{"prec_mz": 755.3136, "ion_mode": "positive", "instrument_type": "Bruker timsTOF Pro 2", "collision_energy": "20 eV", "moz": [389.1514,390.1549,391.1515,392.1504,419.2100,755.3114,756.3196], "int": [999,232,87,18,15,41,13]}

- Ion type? [2M+Na]+
- Neutral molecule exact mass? 366.1613
- Predicted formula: C18H26N2O4S
